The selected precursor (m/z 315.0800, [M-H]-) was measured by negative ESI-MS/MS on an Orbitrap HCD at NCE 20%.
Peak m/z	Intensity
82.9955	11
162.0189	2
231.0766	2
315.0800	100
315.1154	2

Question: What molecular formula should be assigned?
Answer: C16H16N2O3S
Question: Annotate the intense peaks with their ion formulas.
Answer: 82.9955 C4H3S-
Question: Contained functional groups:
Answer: amide, benzene ring, morpholine, thiophene
Question: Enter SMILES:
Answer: O=C(Nc1ccc(C(=O)N2CCOCC2)cc1)c1cccs1
